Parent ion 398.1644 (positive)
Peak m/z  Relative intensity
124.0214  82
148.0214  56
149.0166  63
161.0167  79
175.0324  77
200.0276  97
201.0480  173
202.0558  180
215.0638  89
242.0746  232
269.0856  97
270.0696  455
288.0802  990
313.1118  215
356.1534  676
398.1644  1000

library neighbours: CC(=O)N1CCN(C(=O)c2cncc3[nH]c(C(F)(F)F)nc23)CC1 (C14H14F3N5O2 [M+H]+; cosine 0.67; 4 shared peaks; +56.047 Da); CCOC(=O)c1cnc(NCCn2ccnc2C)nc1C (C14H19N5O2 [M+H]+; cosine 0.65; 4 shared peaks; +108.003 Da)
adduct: [M+H]+
neutral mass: 397.1572
formula: C20H23N5O2S
fragments: 356.1534 C18H22N5OS+; 313.1118 C16H17N4OS+; 270.0696 C14H12N3OS+; 269.0856 C14H13N4S+; 242.0746 C13H12N3S+; 200.0276 C10H6N3S+
groups: amide, benzene ring, piperazine, pyrazole, thiazole
smiles: CC(=O)N1CCN(C(=O)c2cc(C(C)C)n(-c3nc4ccccc4s3)n2)CC1
instrument: Orbitrap ID-X, MSn scans merged into one pseudo-MS2
collision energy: NCE 20/30/40/60 merged
